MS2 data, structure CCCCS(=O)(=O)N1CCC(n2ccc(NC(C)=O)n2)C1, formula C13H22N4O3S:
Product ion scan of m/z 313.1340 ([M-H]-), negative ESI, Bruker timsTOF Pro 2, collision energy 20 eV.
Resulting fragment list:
- Abundant: 124.0527 313.1350
- Less abundant: 82.0404 193.1076
- Low abundance: 121.0339 136.0403 136.0448 271.1225
